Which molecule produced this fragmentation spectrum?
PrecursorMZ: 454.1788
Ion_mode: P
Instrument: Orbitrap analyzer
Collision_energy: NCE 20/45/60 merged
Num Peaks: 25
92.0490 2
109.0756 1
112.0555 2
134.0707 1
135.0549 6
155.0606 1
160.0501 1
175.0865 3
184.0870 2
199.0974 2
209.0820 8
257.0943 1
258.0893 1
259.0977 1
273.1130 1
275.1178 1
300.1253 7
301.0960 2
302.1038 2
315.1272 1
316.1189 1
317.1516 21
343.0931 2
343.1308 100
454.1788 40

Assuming [M+H]+, what neutral mass results? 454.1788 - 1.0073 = 453.1715 Da.
Formula: C25H20FN7O, +0.4 ppm, RDBE 19 (one of 108 candidates at 5 ppm).
MS2 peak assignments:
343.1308 C19H15N6O+, loss of C6H6FN
209.0820 C12H9N4+, loss of C13H12FN3O
135.0549 C7H7N2O+, loss of C18H14FN5
The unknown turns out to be SP-96; its formula is C25H20FN7O and its SMILES is Cn1cc(-c2ccc3c(Nc4cccc(NC(=O)Nc5cccc(F)c5)c4)ncnc3c2)cn1.
